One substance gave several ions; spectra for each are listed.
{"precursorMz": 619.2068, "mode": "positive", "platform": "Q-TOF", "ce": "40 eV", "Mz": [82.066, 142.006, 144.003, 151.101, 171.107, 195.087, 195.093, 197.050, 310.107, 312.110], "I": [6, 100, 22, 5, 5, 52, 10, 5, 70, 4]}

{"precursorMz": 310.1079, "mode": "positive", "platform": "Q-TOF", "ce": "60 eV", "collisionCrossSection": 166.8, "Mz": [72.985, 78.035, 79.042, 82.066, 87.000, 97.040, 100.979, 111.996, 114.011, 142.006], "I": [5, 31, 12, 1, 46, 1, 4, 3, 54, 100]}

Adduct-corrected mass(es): 309.0998 from 619.2068 as [2M+H]+; 309.1006 from 310.1079 as [M+H]+.
1. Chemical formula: C13H16ClN5O2
2. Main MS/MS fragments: from the [M+H]+ precursor, 142.006 C6H5ClNO+, 114.011 C5H5ClN+, 111.996 C5H3ClN+, 79.042 C5H5N+, 78.035 C5H4N+
3. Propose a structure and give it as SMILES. Cn1cc(Cl)cc1C(=O)N1CCC(O)(Cn2ccnn2)C1
4. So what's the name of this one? 1-(4-chloro-1-methyl-1H-pyrrole-2-carbonyl)-3-[(1H-1,2,3-triazol-1-yl)methyl]pyrrolidin-3-ol
